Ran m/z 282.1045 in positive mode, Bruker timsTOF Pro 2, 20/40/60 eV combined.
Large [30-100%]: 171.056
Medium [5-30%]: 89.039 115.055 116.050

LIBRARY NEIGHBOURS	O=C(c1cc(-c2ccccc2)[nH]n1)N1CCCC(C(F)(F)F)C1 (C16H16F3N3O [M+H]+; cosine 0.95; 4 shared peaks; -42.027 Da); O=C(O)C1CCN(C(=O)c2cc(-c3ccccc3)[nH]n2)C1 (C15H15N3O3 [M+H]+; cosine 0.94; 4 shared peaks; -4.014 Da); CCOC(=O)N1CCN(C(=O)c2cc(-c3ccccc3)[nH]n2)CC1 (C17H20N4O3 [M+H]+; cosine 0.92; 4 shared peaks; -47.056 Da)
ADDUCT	[M+H]+
FORMULA	C16H12FN3O
GROUPS	amide, benzene ring, pyrazole, aryl fluoride
SMILES	c1ccccc1-c1cc(C(=O)Nc2ccccc2F)n[nH]1
